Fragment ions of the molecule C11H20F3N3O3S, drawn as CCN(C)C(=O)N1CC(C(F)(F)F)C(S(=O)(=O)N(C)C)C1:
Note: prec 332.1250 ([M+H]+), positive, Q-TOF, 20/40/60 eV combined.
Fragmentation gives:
287.0683	999	C9H14F3N2O3S+
86.0605	729	C4H8NO+
332.1265	194	C11H21F3N3O3S+
166.0846	71
209.0904	66	C8H12F3N2O+
164.0327	51	C6H5F3NO+
273.0519	47	C8H12F3N2O3S+
223.1061	30	C9H14F3N2O+
